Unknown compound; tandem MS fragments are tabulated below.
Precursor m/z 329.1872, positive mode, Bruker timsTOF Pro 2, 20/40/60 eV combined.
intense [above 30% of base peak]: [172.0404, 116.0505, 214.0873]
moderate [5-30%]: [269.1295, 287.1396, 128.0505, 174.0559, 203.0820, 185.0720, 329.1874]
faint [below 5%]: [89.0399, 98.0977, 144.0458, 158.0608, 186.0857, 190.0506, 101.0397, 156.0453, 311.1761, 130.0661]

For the [M+H]+ case the neutral comes to 329.1872 - 1.0073 = 328.1799 Da.
10 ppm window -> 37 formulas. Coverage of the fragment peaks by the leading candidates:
C12H24N8OS +1.7 ppm, 75%
C19H24N2O3 +3.8 ppm, 96%
C9H22F2N8O3 +5.0 ppm, 71%
C14H25ClN6O +6.4 ppm, 73%
Going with C19H24N2O3 here - most fragments fit it, +3.8 ppm off, RDBE 9.
Identify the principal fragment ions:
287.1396 C16H19N2O3+, loss of propene (C3H6)
269.1295 C16H17N2O2+, loss of C3H8O
214.0873 C13H12NO2+, loss of C6H13NO
172.0404 C10H6NO2+, loss of C9H19NO
116.0505 C8H6N+, loss of C11H19NO3
Bond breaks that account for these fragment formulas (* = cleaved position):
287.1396 *Oc1nc2ccccc2cc1C(=O)N(C)CC1CC(O)C1
269.1295 *c1nc2ccccc2cc1C(=O)N(C)CC1CC(O)C1
214.0873 *C(=O)c1cc2ccccc2nc1OCCC
172.0404 *Oc1nc2ccccc2cc1C(*)=O
With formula C19H24N2O3, the structure that explains the spectrum is CCCOc1nc2ccccc2cc1C(=O)N(C)CC1CC(O)C1.
A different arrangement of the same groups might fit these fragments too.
